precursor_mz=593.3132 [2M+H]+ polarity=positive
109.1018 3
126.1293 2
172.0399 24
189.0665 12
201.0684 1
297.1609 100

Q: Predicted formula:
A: C18H20N2O2
Q: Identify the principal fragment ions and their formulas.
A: 297.1609 C18H21N2O2+; 189.0665 C10H9N2O2+; 172.0399 C10H6NO2+
Q: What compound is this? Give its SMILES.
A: O=C(NCC1(C2CC2)CCC1)c1c[nH]c(=O)c2ccccc12
Q: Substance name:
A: N-[(1-cyclopropylcyclobutyl)methyl]-1-oxo-1,2-dihydroisoquinoline-4-carboxamide
Q: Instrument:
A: Bruker timsTOF Pro 2
Q: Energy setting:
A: 20 eV
Q: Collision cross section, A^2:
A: 239.4
